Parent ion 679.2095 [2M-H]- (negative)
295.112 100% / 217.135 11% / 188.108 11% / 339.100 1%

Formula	C15H20N2O5S
Smiles	CS(=O)(=O)N1CCCC(C(=O)NC(C(=O)O)c2ccccc2)C1
Instrument	Bruker timsTOF Pro 2
Collision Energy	40 eV
Ccs	250.8
